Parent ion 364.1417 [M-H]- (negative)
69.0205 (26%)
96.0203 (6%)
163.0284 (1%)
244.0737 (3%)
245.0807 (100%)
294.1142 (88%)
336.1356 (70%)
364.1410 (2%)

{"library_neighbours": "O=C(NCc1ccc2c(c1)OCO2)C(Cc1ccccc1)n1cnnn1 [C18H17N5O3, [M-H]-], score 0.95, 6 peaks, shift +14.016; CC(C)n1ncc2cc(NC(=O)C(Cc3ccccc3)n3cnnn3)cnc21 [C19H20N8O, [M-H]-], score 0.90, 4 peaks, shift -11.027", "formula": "C19H19N5O3", "smiles": "O=C(NCc1ccc2c(c1)OCCO2)C(Cc1ccccc1)n1cnnn1", "instrument": "Bruker timsTOF Pro 2", "collision_energy": "20 eV", "ccs": "188.6"}
